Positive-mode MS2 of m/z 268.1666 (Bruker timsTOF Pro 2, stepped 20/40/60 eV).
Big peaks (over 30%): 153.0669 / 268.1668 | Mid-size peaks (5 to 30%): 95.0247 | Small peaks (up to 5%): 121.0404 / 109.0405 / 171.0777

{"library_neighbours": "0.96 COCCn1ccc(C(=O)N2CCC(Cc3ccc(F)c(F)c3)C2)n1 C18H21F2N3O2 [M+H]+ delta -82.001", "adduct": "[M+H]+", "candidate_formulas": "C11H26NO4P (-2.3 ppm), C13H21N3O3 (+3.9 ppm), C11H18FN7 (-5.4 ppm), C8H19F2N7O (-9.7 ppm); 11 CHNOPSFCl formulas within 10 ppm", "formula": "C13H21N3O3", "smiles": "COCCn1ccc(C(=O)N2CCOCC(C)C2)n1", "name": "4-[1-(2-methoxyethyl)-1H-pyrazole-3-carbonyl]-6-methyl-1,4-oxazepane"}
